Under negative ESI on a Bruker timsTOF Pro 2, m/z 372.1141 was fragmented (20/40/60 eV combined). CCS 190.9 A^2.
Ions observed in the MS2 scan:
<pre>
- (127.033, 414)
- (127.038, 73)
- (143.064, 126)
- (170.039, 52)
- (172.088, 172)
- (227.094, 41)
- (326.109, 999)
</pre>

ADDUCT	[M+HCOO]-
NEUTRAL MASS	327.1154
FORMULA	C16H17N5OS
RDBE	11
SMILES	N(Cc1cnn(-c2ccccc2)c1)C(=O)NCc1scnc1C
